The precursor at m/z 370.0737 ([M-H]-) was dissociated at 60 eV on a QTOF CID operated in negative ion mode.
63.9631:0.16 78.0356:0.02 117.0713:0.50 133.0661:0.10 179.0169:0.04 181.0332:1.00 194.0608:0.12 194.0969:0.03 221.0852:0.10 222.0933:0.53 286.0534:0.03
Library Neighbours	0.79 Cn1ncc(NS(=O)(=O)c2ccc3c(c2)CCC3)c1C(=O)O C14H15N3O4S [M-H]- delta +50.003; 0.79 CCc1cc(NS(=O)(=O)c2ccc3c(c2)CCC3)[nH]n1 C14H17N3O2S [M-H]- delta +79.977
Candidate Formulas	C10H16F3N7OS2 (0.0 ppm), C8H18F4N5O3PS (+1.5 ppm), C17H16F3NO3S (+1.8 ppm), C15H15F6NOS (+8.4 ppm); 132 CHNOPSFCl formulas within 10 ppm
Formula	C17H16F3NO3S
Groups	aniline nitrogen, sulfonamide, benzene ring, trifluoromethyl
Smiles	O=S(=O)(Nc1ccccc1OCC(F)(F)F)c1ccc2c(c1)CCC2
Name	N-[2-(2,2,2-trifluoroethoxy)phenyl]-2,3-dihydro-1H-indene-5-sulfonamide
